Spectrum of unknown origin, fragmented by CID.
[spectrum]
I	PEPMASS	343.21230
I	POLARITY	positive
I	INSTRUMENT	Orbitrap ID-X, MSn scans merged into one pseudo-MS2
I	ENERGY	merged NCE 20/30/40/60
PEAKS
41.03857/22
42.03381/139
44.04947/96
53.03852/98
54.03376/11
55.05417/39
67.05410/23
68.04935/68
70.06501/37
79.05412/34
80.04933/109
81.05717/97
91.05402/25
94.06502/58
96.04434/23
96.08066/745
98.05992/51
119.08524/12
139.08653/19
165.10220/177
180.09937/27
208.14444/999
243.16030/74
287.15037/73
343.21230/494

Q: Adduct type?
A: [M+H]+
Q: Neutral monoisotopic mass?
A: 342.2056
Q: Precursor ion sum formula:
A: C19H27N4O2+
Q: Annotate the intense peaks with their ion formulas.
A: 208.14444 C11H18N3O+; 165.10220 C9H13N2O+; 96.08066 C6H10N+
Q: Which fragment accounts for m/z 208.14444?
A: C11H18N3O+
Q: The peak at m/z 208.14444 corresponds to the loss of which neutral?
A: C8H9NO
Q: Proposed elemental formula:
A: C19H26N4O2
Q: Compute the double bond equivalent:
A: 9
Q: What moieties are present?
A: amide; tertiary amine; benzene ring; piperidine
Q: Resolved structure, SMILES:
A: C1CN(CC(=O)NCc2ccccc2)CCC1c1nnc(C(C)C)o1
